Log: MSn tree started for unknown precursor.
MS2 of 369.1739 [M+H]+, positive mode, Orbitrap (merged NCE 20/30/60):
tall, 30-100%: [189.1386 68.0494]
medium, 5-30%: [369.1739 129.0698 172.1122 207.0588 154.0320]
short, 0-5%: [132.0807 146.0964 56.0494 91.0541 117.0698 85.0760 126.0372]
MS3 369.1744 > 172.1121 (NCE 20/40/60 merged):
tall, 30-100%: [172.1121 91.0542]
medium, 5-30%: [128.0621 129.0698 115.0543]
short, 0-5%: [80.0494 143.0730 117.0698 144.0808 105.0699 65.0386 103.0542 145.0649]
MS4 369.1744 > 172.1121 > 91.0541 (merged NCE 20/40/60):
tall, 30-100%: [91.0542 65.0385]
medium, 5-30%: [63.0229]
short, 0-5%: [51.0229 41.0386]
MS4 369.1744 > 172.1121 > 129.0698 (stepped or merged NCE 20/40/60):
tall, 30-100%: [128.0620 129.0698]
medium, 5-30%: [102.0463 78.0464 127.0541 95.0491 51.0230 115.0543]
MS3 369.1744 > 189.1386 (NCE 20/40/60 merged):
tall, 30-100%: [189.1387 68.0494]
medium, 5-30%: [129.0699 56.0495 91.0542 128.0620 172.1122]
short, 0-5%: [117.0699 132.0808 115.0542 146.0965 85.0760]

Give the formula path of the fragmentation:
C20H25N4OS+ -(C8H11N3OS)-> C12H14N+ -(C5H7N)-> C7H7+
C20H25N4OS+ -(C8H11N3OS)-> C12H14N+ -(C2H5N)-> C10H9+
C20H25N4OS+ -(C8H8N2OS)-> C12H17N2+
What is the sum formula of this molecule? C20H24N4OS
SMILES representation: C1C(c2ccccc2)C(N)CN1C(C)c1nc2sc(C)c(C)c2c(=O)[nH]1
